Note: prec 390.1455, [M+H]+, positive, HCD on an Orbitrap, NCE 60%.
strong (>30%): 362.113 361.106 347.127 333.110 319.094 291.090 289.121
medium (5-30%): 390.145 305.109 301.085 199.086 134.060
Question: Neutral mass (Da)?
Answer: 389.1376
Question: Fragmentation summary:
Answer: 362.113 C20H16N3O4+, 361.106 C20H15N3O4+
Question: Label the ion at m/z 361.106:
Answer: C20H15N3O4+
Question: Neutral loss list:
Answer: C2H4 (ethylene) to 362.113
Question: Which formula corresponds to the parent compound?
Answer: C22H19N3O4
Question: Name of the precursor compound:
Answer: 3-(4-ethoxyphenyl)-6-(3-methoxyphenyl)-1H-pyrazolo[3,4-b]pyridine-4-carboxylic acid
Question: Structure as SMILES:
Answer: CCOc1ccc(-c2[nH]nc3nc(-c4cccc(OC)c4)cc(C(=O)O)c23)cc1
